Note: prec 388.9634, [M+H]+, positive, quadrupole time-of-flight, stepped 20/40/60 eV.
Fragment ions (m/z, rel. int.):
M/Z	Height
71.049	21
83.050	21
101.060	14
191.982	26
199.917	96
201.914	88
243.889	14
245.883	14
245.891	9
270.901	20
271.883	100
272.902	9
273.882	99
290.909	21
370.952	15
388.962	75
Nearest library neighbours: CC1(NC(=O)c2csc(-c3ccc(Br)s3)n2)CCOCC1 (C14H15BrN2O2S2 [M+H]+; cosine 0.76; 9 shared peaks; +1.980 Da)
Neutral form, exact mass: 387.9551
Deduce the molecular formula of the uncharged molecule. C13H13BrN2O3S2
MS2 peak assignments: 271.883 C8H3BrNOS2+, 270.901 C8H4BrN2S2+, 191.982 C8H4N2S2+, 83.050 C5H7O+, 71.049 C4H7O+
Please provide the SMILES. O=C(NC1(CO)CCOC1)c1csc(-c2ccc(Br)s2)n1
